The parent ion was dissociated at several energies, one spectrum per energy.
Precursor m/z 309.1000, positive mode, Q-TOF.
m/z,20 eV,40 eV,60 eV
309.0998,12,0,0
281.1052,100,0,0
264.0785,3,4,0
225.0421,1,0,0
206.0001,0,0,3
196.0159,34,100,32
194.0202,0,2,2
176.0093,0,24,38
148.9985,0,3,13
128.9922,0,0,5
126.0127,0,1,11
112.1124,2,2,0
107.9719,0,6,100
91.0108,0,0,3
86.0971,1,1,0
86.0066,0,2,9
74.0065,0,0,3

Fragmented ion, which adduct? [M+H]+
Peak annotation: 281.1052 C10H16F3N4S+, 196.0159 C5H5F3N3S+, 176.0093 C5H4F2N3S+
Determine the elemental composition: C11H15F3N4OS
Enter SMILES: CC(C)CC1C(=O)NCCN1c1nc(C(F)(F)F)ns1
What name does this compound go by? 3-(2-methylpropyl)-4-[3-(trifluoromethyl)-1,2,4-thiadiazol-5-yl]piperazin-2-one
